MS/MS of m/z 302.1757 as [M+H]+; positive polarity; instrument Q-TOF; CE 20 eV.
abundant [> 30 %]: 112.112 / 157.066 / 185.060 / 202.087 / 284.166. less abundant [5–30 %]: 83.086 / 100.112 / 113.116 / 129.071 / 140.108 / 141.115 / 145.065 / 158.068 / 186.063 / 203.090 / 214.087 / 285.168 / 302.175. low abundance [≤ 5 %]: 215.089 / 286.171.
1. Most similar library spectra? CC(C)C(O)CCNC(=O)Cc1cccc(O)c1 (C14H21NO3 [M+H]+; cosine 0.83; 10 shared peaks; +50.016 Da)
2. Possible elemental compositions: C11H23N7OS (-0.2 ppm), C18H23NO3 (+2.1 ppm), C12H24N5O2P (+5.5 ppm), C16H20FN5 (-6.1 ppm), C15H27NO3S (-9.1 ppm); 17 CHNOPSFCl formulas within 10 ppm
3. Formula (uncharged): C18H23NO3
4. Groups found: amide, alcohol, benzene ring
5. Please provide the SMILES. CC(C)CC(O)CNC(=O)COc1ccc2ccccc2c1
